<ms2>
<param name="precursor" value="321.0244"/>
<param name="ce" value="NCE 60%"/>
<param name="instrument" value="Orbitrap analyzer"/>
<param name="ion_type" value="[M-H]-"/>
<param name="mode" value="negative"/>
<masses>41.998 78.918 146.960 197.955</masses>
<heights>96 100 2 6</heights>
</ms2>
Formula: C14H15BrN2O2
Fragments: 197.955 C7H5BrNO-, 78.918 Br-, 41.998 CNO-
Groups: amide, lactam, benzene ring, aryl bromide
Smiles: O=C(NC1CC(=O)N(C2CC2)C1)c1ccc(Br)cc1
